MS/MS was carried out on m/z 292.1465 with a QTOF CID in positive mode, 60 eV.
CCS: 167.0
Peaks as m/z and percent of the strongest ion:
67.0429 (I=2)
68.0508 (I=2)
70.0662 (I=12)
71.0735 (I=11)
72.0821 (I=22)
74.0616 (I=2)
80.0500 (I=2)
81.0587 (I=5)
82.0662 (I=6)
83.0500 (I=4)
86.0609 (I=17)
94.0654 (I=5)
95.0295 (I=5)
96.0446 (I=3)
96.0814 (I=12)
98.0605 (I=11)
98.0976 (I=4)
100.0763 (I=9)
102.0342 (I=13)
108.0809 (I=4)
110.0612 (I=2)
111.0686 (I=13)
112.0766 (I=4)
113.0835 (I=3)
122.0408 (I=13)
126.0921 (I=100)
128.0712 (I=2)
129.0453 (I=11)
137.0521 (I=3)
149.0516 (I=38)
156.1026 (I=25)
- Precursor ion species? [M+H]+
- What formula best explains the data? C15H18FN3O2
- Formula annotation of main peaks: 156.1026 C8H14NO2+; 149.0516 C8H6FN2+; 126.0921 C7H12NO+; 111.0686 C6H9NO+; 102.0342 C7H4N+; 96.0814 C6H10N+; 86.0609 C4H8NO+; 72.0821 C4H10N+
- Translate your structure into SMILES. Fc1cccc2[nH]c(CN3CCOC4(CCOC4)C3)nc12
- Identify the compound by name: 9-[(4-fluoro-1H-1,3-benzodiazol-2-yl)methyl]-2,6-dioxa-9-azaspiro[4.5]decane
